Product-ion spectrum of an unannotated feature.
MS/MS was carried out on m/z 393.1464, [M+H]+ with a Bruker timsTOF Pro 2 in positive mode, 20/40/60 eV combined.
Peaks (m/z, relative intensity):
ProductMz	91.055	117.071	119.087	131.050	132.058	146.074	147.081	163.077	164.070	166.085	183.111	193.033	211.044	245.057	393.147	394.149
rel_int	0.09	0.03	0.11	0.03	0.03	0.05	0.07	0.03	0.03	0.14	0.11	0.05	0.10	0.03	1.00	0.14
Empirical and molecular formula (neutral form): C17H23F3N2O3S
Identify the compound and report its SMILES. c1cc2c(c(S(=O)(=O)NCC3CCN(CC(F)(F)F)C3)c1)OC(C)(C)C2
